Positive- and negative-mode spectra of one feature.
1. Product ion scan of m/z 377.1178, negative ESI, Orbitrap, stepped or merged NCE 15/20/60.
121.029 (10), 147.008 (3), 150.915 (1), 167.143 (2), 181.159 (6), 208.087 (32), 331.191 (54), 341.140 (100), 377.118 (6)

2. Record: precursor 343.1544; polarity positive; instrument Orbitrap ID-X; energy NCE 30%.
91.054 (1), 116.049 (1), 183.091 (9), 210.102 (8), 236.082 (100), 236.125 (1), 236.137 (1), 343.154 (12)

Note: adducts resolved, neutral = 342.1484 from 377.1178 as [M+Cl]-, 342.1471 from 343.1544 as [M+H]+.
1. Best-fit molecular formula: C21H18N4O
2. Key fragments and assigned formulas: from the [M+H]+ precursor, 236.082 C14H10N3O+; 210.102 C13H12N3+
3. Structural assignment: O=C(NCc1ccccc1)Nc1c(-c2ccccc2)nc2ccccn12
4. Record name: 1-BENZYL-3-{2-PHENYLIMIDAZO[1,2-A]PYRIDIN-3-YL}UREA
